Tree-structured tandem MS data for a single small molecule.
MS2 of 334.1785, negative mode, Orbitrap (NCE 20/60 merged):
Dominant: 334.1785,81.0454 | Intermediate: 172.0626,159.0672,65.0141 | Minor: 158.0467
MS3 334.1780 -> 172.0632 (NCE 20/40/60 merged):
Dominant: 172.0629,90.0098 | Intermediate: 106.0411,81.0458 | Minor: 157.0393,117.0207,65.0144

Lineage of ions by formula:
C18H20N7- -(C10H14N2)-> C8H6N5-
1. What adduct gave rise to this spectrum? [M-H]-
2. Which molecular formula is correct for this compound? C18H21N7
3. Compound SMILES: Cc1nccn1-c1cc(NCc2ccnc(N3CCCC3)c2)ncn1
